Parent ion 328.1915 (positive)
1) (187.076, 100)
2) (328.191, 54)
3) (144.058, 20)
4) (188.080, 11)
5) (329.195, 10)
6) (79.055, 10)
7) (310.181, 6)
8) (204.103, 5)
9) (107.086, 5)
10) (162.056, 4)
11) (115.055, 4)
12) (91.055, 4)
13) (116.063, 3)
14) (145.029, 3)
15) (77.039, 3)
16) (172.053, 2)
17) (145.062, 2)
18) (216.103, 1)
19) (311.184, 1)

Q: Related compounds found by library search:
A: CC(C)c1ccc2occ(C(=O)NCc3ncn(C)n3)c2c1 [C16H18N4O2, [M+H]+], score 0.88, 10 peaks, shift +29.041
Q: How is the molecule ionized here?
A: [M+H]+
Q: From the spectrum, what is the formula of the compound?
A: C20H25NO3
Q: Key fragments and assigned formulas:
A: 310.181 C20H24NO2+; 204.103 C12H14NO2+; 187.076 C12H11O2+; 144.058 C10H8O+; 115.055 C9H7+; 107.086 C8H11+; 91.055 C7H7+; 79.055 C6H7+
Q: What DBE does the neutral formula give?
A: 9
Q: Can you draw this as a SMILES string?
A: CC(C)c1ccc2occ(C(=O)N3CCC(O)C34CCCC4)c2c1
Q: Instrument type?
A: Bruker timsTOF Pro 2
Q: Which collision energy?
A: stepped 20/40/60 eV
Q: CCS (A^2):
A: 182.3
